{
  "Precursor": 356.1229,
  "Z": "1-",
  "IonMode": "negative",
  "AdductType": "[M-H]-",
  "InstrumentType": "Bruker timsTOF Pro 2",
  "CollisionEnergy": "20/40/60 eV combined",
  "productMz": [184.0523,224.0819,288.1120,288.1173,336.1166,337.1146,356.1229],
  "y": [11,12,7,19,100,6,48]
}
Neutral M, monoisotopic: 357.1300. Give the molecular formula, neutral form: C16H18F3N3O3. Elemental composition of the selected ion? C16H17F3N3O3-. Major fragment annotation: 336.1166 C16H16F2N3O3-, 224.0819 C13H10N3O-. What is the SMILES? O=C(c1ccc2c(c1)[nH]c(=O)n2CC(F)(F)F)N(CCO)CC1CC1.
